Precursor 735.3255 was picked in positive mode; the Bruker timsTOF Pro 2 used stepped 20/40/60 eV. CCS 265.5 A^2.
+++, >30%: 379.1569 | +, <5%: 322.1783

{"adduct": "[2M+Na]+", "formula": "C19H24N4OS", "fragments": "379.1569 C19H24N4NaOS+"}
